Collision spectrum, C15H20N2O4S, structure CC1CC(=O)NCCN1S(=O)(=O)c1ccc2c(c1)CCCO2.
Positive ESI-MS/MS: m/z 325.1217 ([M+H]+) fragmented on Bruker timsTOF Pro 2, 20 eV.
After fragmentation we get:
intense, >30%: 325.122 [C15H21N2O4S+]; 283.112 [C13H19N2O3S+]; 197.027 [C9H9O3S+]; 111.092 [C6H11N2+]
moderate, 5-30%: 257.096 [C11H17N2O3S+]; 133.066 [C9H9O+]; 112.076 [C6H10NO+]
faint, <5%: 307.111 [C15H19N2O3S+]; 240.070 [C11H14NO3S+]; 181.032 [C9H9O2S+]; 161.071; 149.060; 70.066 [C4H8N+]
